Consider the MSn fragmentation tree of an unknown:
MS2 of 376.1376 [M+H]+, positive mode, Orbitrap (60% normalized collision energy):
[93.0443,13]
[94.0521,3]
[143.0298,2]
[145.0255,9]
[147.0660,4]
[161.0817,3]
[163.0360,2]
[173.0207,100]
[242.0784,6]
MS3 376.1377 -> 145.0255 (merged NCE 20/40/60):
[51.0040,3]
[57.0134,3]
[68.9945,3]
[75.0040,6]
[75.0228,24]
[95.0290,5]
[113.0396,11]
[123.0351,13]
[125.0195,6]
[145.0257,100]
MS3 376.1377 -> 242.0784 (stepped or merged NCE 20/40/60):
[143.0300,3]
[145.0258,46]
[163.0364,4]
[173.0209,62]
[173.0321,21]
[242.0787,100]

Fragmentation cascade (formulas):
C18H17F3N5O+ -(C11H13N5O)-> C7H4F3+
C18H17F3N5O+ -(C6H6N4)-> C12H11F3NO+
FORMULA	C18H16F3N5O
NAME	1-{[1,2,4]TRIAZOLO[4,3-A]PYRIDIN-3-YL}-4-[4-(TRIFLUOROMETHYL)BENZOYL]PIPERAZINE
SMILES	O=C(c1ccc(C(F)(F)F)cc1)N1CCN(c2nnc3ccccn23)CC1
